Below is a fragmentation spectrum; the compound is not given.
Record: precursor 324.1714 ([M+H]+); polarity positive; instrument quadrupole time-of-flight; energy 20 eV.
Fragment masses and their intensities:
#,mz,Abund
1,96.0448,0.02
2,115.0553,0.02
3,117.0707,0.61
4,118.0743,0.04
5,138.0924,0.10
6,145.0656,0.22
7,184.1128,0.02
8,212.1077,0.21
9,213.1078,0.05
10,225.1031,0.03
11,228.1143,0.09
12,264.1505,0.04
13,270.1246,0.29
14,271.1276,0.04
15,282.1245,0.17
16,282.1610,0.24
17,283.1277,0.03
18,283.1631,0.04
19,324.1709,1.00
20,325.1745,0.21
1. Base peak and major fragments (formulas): 282.1610 C17H20N3O+; 282.1245 C16H16N3O2+; 270.1246 C15H16N3O2+; 212.1077 C14H14NO+; 117.0707 C9H9+
2. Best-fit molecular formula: C19H21N3O2
3. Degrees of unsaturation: 11
4. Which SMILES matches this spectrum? O=C1CC(c2noc(C3(c4ccccc4)CC3)n2)CN1CC1CC1
